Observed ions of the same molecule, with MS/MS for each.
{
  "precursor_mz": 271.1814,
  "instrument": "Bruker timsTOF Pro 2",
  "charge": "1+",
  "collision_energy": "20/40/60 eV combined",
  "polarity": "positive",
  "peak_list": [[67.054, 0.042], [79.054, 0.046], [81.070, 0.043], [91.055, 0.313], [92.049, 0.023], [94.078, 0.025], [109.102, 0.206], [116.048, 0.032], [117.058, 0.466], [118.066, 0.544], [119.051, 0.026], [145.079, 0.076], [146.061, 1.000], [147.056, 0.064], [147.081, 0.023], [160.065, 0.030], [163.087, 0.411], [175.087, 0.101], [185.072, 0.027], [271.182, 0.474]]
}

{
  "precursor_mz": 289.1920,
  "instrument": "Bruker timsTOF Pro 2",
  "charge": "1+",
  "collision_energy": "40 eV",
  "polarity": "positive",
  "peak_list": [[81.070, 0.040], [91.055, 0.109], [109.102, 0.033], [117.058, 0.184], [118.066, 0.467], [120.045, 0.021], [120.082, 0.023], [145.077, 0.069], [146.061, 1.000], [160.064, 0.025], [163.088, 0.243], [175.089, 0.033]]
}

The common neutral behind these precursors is 288.1847 from 271.1814 as [M+H-H2O]+, 288.1847 from 289.1920 as [M+H]+.
So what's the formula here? C17H24N2O2
Identify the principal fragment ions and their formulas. from the [M+H-H2O]+ precursor, 163.087 C9H11N2O+; 146.061 C9H8NO+; 118.066 C8H8N+; 117.058 C8H7N+; 91.055 C7H7+
Proposed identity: 2-cyclopropyl-N-{[1-(1-hydroxy-2-methylpropyl)cyclopropyl]methyl}pyridine-3-carboxamide
In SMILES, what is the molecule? CC(C)C(O)C1(CNC(=O)c2cccnc2C2CC2)CC1
